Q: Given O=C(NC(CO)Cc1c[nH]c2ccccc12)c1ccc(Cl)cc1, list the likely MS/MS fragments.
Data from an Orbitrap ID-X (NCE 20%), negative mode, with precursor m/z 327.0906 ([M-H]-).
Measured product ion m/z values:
327.0899	100
172.0761	17
154.0656	3
154.0058	49
